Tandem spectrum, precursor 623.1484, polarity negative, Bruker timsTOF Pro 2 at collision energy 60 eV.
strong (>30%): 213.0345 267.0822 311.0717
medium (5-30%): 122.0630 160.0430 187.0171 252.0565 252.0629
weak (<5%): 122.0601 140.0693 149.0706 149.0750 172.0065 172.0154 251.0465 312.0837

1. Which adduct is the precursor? [2M-H]-
2. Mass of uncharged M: 312.0780
3. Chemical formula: C13H16N2O5S
4. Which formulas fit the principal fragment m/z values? 187.0171 C6H7N2O3S-, 160.0430 C6H10NO2S-, 122.0601 C7H8NO-
5. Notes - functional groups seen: carboxylic acid, methoxy, sulfonamide, pyridine, pyrrolidine
6. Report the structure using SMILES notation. OC(=O)C1CC2CCC1N2S(=O)(=O)c1cncc(OC)c1
